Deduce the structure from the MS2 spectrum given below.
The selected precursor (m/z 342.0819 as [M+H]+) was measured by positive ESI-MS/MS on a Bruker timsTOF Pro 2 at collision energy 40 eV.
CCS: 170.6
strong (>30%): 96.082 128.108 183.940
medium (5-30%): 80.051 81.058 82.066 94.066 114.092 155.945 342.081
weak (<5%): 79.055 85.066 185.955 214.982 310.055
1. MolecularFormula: C14H20BrN3O2
2. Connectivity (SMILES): c1(Br)cncc(C(=O)N(C)CC2CC(OC)CN2C)c1
